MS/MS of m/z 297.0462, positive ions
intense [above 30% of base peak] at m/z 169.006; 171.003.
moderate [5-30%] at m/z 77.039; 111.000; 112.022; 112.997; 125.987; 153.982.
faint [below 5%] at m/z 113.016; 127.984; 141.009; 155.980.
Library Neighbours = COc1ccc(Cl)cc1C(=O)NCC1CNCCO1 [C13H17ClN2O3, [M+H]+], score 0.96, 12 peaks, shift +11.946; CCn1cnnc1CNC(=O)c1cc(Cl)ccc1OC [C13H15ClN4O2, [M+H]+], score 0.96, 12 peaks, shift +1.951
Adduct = [M+H]+
Formula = C13H13ClN2O2S
Fragments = 169.006 C8H6ClO2+, 125.987 C6H3ClO+, 111.000 C6H4Cl+
Name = 5-chloro-2-methoxy-N-[(4-methyl-1,3-thiazol-2-yl)methyl]benzamide
Smiles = c1cc(OC)c(C(=O)NCc2nc(C)cs2)cc1Cl
Instrument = Bruker timsTOF Pro 2
Collision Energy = 40 eV
Ccs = 167.0
